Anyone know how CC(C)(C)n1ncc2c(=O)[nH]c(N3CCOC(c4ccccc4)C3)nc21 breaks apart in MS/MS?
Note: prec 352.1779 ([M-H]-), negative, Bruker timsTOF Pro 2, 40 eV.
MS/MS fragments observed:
151.0263; 0.44 / 176.0581; 0.35 / 190.0748; 0.29 / 207.0893; 0.94 / 232.1213; 1.00 / 246.1368; 0.30 / 308.1531; 0.35 / 334.1690; 0.34
CCS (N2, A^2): 192.0
